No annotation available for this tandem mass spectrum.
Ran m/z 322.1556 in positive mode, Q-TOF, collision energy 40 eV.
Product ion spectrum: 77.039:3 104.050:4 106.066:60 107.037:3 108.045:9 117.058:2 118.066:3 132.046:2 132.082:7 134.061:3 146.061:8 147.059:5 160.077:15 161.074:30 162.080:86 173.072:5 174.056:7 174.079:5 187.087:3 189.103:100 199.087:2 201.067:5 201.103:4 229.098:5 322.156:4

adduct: [M+H]+
formula: C19H19N3O2
groups: lactam; aniline nitrogen; benzene ring
smiles: CCc1nc2cc(NC3CCN(c4ccccc4)C3=O)ccc2o1
